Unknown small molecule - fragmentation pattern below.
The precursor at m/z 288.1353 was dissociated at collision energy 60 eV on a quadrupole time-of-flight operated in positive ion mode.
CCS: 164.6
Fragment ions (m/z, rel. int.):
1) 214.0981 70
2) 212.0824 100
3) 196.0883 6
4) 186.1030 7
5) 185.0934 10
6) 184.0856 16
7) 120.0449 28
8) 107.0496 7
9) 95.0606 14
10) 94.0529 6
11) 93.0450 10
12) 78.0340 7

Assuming [M+H]+, subtracting the adduct gives 288.1353 - 1.0073 = 287.1280 Da for the neutral.
The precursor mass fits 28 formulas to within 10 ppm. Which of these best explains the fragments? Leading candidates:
C15H17N3O3 +3.6 ppm, 100%
C9H18N7O2P +7.2 ppm, 91%
C8H14FN9O2 +9.0 ppm, 91%
C10H15F2N7O -9.0 ppm, 91%
C15H17N3O3 was retained as the molecular formula: +3.6 ppm, RDBE 9, best fragment agreement.
Main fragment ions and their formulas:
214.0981 C12H12N3O+, loss of C3H6O2 (methyl acetate or propionic acid)
212.0824 C12H10N3O+, loss of C3H8O2
186.1030 C11H12N3+, loss of C4H6O3
107.0496 C7H7O+, loss of C8H11N3O2
93.0450 C5H5N2+, loss of C10H13NO3
Which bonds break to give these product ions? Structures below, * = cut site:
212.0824 *Oc1ccccc1-c1nnc2n1CCC(*)C2
107.0496 *c1ccccc1OC
Everything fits methyl 3-(2-methoxyphenyl)-5H,6H,7H,8H-[1,2,4]triazolo[4,3-a]pyridine-7-carboxylate, C15H17N3O3, SMILES c1ccc(-c2nnc3n2CCC(C(=O)OC)C3)c(OC)c1.
